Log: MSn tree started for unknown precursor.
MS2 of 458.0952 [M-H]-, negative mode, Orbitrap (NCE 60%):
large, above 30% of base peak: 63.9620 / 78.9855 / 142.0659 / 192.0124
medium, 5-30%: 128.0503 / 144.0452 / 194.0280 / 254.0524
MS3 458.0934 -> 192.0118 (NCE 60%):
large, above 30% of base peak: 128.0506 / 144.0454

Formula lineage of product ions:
C22H21ClN3O4S- -(C13H15ClN2O2)-> C9H6NO2S-
1. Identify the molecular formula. C22H22ClN3O4S
2. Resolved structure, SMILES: O=C(CS(=O)(=O)c1cn(CC(=O)N2CCCC2)c2ccccc12)Nc1cccc(Cl)c1
